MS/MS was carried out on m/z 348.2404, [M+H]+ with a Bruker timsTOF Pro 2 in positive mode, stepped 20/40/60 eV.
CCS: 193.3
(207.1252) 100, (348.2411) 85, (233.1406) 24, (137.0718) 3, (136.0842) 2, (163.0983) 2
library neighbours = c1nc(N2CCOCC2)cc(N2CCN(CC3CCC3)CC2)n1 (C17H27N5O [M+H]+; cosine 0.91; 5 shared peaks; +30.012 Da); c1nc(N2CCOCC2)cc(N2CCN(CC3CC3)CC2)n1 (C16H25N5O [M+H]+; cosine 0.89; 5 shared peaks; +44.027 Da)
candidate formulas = C18H29N5O2 (+2.9 ppm), C18H37NOS2 (+4.2 ppm), C13H27F2N9 (-7.6 ppm); 13 CHNOPSFCl formulas within 10 ppm
formula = C18H29N5O2
fragments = 233.1406 C12H17N4O+; 207.1252 C10H15N4O+
groups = tertiary amine; piperazine; morpholine; pyrimidine
smiles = c1nc(N2CCOCC2)cc(N2CCN(CCC3CCCO3)CC2)n1
